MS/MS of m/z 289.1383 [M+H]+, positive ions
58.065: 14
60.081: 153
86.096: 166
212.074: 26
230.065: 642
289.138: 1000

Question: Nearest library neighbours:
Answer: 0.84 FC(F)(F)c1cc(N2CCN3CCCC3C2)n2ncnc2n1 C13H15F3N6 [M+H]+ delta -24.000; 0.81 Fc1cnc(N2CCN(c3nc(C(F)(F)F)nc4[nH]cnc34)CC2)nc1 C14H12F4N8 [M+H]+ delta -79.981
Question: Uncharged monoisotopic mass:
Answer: 288.1310
Question: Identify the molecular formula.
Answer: C11H15F3N6
Question: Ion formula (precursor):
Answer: C11H16F3N6+
Question: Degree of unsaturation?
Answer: 6
Question: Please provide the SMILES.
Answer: CCN(C)CCNc1ccc2nnc(C(F)(F)F)n2n1
Question: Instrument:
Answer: Orbitrap ID-X
Question: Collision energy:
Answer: 20% (normalized)
